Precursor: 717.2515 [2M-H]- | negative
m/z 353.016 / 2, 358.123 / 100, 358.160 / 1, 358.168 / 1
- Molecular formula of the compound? C18H21N3O3S
- MS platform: Bruker timsTOF Pro 2
- CE: 20 eV
- Collision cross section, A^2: 254.5
